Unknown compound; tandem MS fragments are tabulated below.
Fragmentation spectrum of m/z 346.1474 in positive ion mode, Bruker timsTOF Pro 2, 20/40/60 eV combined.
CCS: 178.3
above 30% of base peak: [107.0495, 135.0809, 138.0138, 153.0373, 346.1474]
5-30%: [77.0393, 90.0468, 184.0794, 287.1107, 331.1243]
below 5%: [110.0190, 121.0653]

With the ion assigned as [M+H]+, the free molecule has mass 346.1474 - 1.0073 = 345.1401.
Mass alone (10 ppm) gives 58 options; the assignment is C19H23NO3S, error +0.8 ppm, RDBE 9.
Observed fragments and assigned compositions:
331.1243 C18H21NO3S+, loss of a methyl radical (CH3)
153.0373 C8H9OS+, loss of C11H15NO2
138.0138 C7H6OS+, loss of C12H18NO2
135.0809 C9H11O+, loss of C10H13NO2S
77.0393 C6H5+, loss of C13H19NO3S; phenyl
Fragment-to-structure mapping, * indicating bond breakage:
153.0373 *Cc1ccc(S(C)=O)cc1
138.0138 *c1ccc(S(C)=O)cc1
135.0809 *C(C)(C)c1ccc(O)cc1
The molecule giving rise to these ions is CN(Cc1ccc(S(C)=O)cc1)C(=O)C(C)(C)c1ccc(O)cc1 (C19H23NO3S).
